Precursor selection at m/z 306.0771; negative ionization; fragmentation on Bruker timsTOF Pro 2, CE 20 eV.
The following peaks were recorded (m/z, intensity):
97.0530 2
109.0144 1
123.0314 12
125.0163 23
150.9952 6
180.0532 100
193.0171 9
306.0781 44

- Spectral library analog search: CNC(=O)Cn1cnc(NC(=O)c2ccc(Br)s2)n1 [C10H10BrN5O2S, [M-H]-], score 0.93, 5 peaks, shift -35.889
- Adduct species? [M-H]-
- Molecule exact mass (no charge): 307.0836
- Possible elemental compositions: C10H17N3O6S (+1.9 ppm), C13H14ClN5O2 (+2.5 ppm), C11H10F5N5 (-4.1 ppm), C9H18N5O3PS (-7.9 ppm); 55 CHNOPSFCl formulas within 10 ppm
- Proposed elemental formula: C13H14ClN5O2
- Major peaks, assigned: 180.0532 C6H6N5O2-, 125.0163 C7H6Cl-, 123.0314 C4H3N4O-
- Proposed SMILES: CNC(=O)Cn1cnc(NC(=O)Cc2ccc(Cl)cc2)n1
